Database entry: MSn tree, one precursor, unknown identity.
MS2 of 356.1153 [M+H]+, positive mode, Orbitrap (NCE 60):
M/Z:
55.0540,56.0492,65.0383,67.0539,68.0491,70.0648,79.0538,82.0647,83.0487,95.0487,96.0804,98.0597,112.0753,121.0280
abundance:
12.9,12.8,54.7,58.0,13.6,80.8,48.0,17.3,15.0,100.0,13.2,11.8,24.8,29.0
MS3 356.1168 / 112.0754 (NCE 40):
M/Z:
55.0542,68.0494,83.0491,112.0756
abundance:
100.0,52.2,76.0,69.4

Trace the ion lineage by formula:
C16H22NO6S+, minus C10H12O5S gives C6H10NO+
1. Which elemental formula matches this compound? C16H21NO6S
2. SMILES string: COc1cc(C(=O)O)ccc1S(=O)(=O)N(CC1CCOC1)C1CC1
